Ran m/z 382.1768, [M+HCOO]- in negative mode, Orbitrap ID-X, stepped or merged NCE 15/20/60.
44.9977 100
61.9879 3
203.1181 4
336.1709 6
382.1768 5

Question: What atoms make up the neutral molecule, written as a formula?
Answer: C20H23N3O2
Question: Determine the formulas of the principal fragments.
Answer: 336.1709 C20H22N3O2-, 203.1181 C12H15N2O-
Question: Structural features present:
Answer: lactam, urea, benzene ring
Question: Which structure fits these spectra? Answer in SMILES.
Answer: Cc1ccc(N2CC(CNC(=O)NCc3ccccc3)CC2=O)cc1
